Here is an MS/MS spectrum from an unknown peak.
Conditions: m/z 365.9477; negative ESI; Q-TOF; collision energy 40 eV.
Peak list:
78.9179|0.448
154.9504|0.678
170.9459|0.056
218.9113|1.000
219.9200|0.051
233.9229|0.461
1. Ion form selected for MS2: [M-H]-
2. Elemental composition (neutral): C11H14BrNO4S2
3. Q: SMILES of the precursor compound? CSCCC(NS(=O)(=O)c1ccc(Br)cc1)C(=O)O
